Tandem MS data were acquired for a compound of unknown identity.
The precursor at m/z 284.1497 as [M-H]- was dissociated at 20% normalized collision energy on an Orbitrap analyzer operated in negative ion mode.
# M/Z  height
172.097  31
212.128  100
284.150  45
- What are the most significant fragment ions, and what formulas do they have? 212.128 C11H18NO3-; 172.097 C8H14NO3-
- The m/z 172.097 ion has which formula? C8H14NO3-
- Which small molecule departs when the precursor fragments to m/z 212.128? C3H4O2
- Which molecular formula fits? C14H23NO5
- Rings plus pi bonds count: 4
- Output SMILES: O=C(O)CCN(CC1CCCO1)C(=O)C1CCCOC1
